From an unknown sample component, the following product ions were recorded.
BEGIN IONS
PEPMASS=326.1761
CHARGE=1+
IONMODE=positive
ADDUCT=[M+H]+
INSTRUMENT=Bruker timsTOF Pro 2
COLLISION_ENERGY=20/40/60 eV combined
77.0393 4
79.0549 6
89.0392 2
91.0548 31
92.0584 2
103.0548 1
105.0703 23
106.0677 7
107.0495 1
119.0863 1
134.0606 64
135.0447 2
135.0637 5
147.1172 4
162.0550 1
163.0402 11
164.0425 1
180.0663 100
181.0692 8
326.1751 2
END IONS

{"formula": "C20H23NO3", "smiles": "Cc1ccccc1CC(C)(C)NC(=O)c1cccc(CC(=O)O)c1"}
